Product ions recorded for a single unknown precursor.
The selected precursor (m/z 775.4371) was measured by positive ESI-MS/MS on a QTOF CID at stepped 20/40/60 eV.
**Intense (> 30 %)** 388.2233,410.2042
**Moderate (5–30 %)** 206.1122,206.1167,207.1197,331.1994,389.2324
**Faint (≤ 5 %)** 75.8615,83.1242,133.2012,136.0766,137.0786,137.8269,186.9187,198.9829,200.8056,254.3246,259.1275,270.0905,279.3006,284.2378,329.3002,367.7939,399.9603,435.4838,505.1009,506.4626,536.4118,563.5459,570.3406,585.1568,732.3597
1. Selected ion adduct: [2M+H]+
2. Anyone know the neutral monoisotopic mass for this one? 387.2158
3. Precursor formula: C42H59N6O8+
4. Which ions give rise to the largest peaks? 388.2233 C21H30N3O4+; 206.1167 C12H16NO2+
5. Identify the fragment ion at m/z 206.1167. C12H16NO2+
6. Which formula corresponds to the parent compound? C21H29N3O4
7. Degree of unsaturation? 9
8. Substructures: amide, methoxy, tertiary amine, benzene ring
9. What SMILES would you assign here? COc1cc2c(cc1OC)CN(CC(=O)N1CC(NC(=O)C3CCC3)C1)CC2
